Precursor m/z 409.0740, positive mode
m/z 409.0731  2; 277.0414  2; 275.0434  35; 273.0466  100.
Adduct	[M+H]+
Formula	C17H17ClN4O4S
Fragments	273.0466 C11H14ClN2O2S+
Rdbe	11
Smiles	O=S(=O)(c1ccccc1Cl)N1CCN(Cc2nc(-c3ccco3)no2)CC1
Instrument	Bruker timsTOF Pro 2
Collision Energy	20 eV
Ccs	194.3
